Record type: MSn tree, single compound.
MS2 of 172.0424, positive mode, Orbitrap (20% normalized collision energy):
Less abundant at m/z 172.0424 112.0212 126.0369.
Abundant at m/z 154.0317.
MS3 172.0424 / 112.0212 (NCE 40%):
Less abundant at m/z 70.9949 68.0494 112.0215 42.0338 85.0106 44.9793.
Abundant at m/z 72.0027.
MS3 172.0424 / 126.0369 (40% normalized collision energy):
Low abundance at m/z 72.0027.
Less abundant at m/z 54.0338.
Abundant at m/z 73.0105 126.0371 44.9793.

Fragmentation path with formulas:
C7H10NO2S+, minus C2H4O2 gives C5H6NS+
C7H10NO2S+, minus CH2O2 gives C6H8NS+
Ionized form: [M+H]+
So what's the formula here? C7H9NO2S
So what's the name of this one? 3-(4-methyl-1,3-thiazol-2-yl)propanoic acid
Annotation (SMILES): Cc1csc(CCC(=O)O)n1
